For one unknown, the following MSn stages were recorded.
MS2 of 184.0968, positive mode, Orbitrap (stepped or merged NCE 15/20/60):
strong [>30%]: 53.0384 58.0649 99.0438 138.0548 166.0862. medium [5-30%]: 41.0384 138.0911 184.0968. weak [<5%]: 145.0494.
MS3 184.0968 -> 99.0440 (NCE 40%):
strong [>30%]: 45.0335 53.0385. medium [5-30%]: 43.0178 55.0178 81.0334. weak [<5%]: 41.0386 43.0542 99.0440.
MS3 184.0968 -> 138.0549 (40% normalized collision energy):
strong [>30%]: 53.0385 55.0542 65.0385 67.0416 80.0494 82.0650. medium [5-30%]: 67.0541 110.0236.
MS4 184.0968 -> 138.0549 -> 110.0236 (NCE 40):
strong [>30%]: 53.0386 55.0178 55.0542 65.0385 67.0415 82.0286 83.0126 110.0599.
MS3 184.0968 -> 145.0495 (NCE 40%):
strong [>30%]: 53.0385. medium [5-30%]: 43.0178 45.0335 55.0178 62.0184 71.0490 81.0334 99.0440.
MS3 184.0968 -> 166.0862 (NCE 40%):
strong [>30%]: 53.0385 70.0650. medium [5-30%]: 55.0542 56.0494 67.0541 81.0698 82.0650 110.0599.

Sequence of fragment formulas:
C9H14NO3+ -(C4H7NO)-> C5H7O2+
C9H14NO3+ -(C2H6O)-> C7H8NO2+ -(C2H4)-> C5H4NO2+
C9H14NO3+ -(H2O)-> C9H12NO2+
1. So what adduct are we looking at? [M+H]+
2. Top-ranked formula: C9H13NO3
3. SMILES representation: N(C(=O)C1(C(=O)O)CCC1)C1CC1
